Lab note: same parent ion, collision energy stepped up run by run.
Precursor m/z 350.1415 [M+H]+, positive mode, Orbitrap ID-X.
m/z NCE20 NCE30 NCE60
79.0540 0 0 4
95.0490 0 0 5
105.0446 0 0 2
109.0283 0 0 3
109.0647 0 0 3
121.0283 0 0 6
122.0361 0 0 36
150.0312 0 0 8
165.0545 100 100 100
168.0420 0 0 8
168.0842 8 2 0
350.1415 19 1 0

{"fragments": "165.0545 C9H9O3+, 122.0361 C7H6O2+", "formula": "C18H23NO4S", "smiles": "COc1cccc(C(=O)NCCC(CCO)c2cccs2)c1OC"}
